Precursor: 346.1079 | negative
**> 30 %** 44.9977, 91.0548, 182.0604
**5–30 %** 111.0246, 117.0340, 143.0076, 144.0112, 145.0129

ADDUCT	[M+HCOO]-
FORMULA	C20H15NO2
FRAGMENTS	182.0604 C12H8NO-, 117.0340 C8H5O-, 91.0548 C7H7-
SMILES	c1cccc(CC(=O)Nc2ccc3c(c2)oc2ccccc23)c1
NAME	N-Dibenzo[b,d]furan-3-yl-2-phenylacetamide
INSTRUMENT	Orbitrap ID-X
COLLISION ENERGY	60% (normalized)
